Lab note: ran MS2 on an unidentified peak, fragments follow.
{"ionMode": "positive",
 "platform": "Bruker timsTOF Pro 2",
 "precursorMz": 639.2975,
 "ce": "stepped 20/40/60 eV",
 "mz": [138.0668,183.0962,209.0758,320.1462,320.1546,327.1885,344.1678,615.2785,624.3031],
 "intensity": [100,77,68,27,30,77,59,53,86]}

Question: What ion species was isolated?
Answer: [2M+H]+
Question: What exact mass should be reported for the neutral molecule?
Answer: 319.1467
Question: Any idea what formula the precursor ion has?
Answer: C30H43N10O2S2+
Question: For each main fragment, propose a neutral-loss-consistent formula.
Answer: 320.1546 C15H22N5OS+, 209.0758 C10H13N2OS+, 183.0962 C9H15N2S+, 138.0668 C6H8N3O+
Question: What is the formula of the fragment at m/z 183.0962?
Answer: C9H15N2S+
Question: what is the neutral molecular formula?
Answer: C15H21N5OS
Question: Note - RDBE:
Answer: 8
Question: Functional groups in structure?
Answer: urea; pyrazole; thiazole
Question: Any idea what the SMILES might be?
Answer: Cn1nccc1CNC(=O)Nc1ncc(C2CCCCC2)s1
